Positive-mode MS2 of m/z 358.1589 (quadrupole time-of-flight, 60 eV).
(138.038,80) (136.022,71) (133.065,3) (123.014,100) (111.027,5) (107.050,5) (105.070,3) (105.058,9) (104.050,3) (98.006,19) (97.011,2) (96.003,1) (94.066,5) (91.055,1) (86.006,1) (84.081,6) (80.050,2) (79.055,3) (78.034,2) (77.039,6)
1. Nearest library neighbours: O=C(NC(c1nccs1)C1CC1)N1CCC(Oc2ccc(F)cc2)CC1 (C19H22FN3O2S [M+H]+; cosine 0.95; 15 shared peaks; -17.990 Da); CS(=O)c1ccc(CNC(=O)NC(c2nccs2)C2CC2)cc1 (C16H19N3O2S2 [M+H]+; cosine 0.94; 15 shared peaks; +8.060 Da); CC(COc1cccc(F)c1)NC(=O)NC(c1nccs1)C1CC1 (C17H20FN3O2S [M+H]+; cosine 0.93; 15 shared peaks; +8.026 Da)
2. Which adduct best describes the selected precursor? [M+H]+
3. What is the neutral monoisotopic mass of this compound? 357.1511
4. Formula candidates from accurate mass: C19H23N3O2S (+1.5 ppm), C16H24FN3O3S (-1.7 ppm), C11H19N9O5 (+2.0 ppm), C13H26Cl2FN5O (+5.0 ppm), C16H25Cl2N5 (+8.2 ppm); 68 CHNOPSFCl formulas within 10 ppm
5. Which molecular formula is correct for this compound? C19H23N3O2S
6. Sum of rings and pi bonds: 10
7. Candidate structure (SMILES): O=C(NC(c1nccs1)C1CC1)N1CCC(Oc2ccccc2)CC1
8. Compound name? N-[cyclopropyl(1,3-thiazol-2-yl)methyl]-4-phenoxypiperidine-1-carboxamide
